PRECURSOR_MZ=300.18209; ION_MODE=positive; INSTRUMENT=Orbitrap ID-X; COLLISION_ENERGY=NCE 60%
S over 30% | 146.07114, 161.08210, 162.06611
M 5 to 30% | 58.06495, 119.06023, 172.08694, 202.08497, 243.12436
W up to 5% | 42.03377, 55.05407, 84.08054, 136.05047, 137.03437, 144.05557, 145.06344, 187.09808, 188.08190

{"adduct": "[M+H]+", "formula": "C16H21N5O", "smiles": "CN1CCN(c2ccc(-c3noc(CC4CC4)n3)cn2)CC1"}
